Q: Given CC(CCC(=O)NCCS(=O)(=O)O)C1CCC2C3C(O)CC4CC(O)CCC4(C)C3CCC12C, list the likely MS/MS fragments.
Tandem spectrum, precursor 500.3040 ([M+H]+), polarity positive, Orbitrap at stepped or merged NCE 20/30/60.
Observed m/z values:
over 30%:
72.0805 [C4H10N+],126.0219 [C2H8NO3S+],464.2827 [C26H42NO4S+]
5 to 30%:
67.0543 [C5H7+],81.0700 [C6H9+],93.0700 [C7H9+],95.0856 [C7H11+],105.0703 [C8H9+],107.0857 [C8H11+],110.0960 [C7H12N+],119.0858 [C9H11+],121.1014 [C9H13+],133.1017 [C10H13+],142.1587 [C9H20N+],147.1173 [C11H15+],175.1479 [C13H19+],201.1636 [C15H21+],208.0637 [C7H14NO4S+],215.1794 [C16H23+],339.2671
